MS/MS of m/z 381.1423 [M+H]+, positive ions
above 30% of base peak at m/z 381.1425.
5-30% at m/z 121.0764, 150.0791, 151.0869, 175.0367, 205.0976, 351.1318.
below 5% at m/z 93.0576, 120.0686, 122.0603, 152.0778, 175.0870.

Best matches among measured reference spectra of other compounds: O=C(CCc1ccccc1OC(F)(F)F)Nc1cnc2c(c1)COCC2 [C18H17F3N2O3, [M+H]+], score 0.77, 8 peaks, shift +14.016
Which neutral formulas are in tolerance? C19H19F3N2O3 (+0.6 ppm), C27H18F2 (-6.9 ppm), C15H25ClF4O4 (-7.2 ppm), C15H15F3N8O (+7.7 ppm), C13H26F2O8S (+8.9 ppm); 125 CHNOPSFCl formulas within 10 ppm
Formula: C19H19F3N2O3
Annotate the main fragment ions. 351.1318 C18H18F3N2O2+; 205.0976 C11H13N2O2+; 175.0870 C10H11N2O+; 175.0367 C8H6F3O+; 151.0869 C8H11N2O+; 150.0791 C8H10N2O+; 121.0764 C7H9N2+; 120.0686 C7H8N2+
Neutral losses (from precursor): CH2O (formaldehyde) to 351.1318
Please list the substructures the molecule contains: amide; benzene ring; pyridine; trifluoromethyl
Putative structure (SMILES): CC(Cc1ccc(OC(F)(F)F)cc1)C(=O)Nc1cnc2c(c1)COCC2
Instrument: Bruker timsTOF Pro 2
CE: stepped 20/40/60 eV
CCS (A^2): 180.9
